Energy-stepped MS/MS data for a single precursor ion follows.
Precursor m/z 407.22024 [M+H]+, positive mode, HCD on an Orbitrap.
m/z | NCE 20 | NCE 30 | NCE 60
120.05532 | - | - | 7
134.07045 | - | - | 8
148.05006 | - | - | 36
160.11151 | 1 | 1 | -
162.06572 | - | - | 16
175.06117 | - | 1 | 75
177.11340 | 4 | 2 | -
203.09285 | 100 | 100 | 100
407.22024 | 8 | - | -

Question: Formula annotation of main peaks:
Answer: 203.09285 C10H11N4O+, 175.06117 C8H7N4O+, 162.06572 C8H8N3O+, 148.05006 C7H6N3O+
Question: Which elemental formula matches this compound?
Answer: C22H26N6O2
Question: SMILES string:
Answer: c1c(-c2nn(C)cc2C(=O)NC2CCCN(c3ccc(C)cc3)C2=O)cnn1CC
